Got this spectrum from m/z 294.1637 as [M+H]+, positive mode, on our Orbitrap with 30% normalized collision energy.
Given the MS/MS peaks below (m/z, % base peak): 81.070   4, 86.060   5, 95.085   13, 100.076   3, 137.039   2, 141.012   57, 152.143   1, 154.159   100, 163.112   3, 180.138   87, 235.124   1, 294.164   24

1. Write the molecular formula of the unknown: C15H23N3OS
2. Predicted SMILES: Cc1csc(NC(=O)N2CCCC3(CCCCC3)C2)n1
